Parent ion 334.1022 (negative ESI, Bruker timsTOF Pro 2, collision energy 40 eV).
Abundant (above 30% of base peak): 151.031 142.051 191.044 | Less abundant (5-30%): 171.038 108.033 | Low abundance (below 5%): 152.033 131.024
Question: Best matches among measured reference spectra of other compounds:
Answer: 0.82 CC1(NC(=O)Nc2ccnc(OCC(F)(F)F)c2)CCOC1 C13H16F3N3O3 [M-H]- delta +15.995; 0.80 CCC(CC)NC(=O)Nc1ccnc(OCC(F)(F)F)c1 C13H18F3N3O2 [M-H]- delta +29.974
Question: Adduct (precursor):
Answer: [M-H]-
Question: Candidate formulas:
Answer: C13H16F3N3O4 (+0.6 ppm), C11H21F3NO5P (-4.4 ppm), C20H18NO2P (+5.9 ppm), C14H23FNO3PS (-7.6 ppm); 69 CHNOPSFCl formulas within 10 ppm
Question: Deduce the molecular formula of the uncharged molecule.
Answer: C13H16F3N3O4
Question: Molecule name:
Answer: 3-[3-(hydroxymethyl)oxolan-3-yl]-1-[2-oxo-1-(2,2,2-trifluoroethyl)-1,2-dihydropyridin-3-yl]urea
Question: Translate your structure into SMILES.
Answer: C(n1cccc(NC(=O)NC2(CO)CCOC2)c1=O)C(F)(F)F
